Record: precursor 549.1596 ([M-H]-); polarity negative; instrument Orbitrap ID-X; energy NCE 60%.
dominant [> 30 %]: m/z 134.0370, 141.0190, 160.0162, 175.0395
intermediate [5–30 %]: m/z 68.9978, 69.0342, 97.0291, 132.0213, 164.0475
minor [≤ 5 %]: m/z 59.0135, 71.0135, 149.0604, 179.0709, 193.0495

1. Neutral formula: C26H30O13
2. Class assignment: Hydroxycinnamic acids and derivatives
3. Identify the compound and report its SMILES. C=CC1C(OC2OC(CO)C(O)C(OC(=O)C=Cc3ccc(O)c(OC)c3)C2O)OC=C2C(=O)OCCC21O
